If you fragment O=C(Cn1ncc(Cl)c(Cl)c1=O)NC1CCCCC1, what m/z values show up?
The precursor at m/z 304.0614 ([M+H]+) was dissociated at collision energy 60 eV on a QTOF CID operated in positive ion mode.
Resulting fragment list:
83.0857 , 8 C6H11+
84.9839 , 18
94.9449 , 29
106.9453 , 69
122.9404 , 19
149.9512 , 100
176.9622 , 85 C5H3Cl2N2O+
CCS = 167.5
